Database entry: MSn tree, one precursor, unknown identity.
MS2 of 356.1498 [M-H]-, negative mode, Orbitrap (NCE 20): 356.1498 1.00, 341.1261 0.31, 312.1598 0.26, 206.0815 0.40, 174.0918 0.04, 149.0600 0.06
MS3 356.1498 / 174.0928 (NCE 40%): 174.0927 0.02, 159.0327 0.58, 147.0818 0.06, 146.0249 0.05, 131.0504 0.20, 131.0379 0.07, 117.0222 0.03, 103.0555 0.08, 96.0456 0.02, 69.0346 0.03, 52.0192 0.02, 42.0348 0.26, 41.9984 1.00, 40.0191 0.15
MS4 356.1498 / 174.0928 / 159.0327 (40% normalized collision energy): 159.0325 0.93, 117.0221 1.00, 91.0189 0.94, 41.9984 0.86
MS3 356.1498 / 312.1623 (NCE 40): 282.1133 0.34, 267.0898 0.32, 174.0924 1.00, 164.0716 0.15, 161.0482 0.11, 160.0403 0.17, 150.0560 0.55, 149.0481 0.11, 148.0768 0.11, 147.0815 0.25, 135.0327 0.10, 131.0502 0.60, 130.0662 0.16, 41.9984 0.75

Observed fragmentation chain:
C20H22NO5-, minus C9H10O4 gives C11H12NO-
C20H22NO5-, minus CO2 gives C19H22NO3-
From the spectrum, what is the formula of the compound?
C20H23NO5
Structure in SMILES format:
COc1ccc(OC)c(C(C)NC(=O)CCc2ccc(C(=O)O)cc2)c1
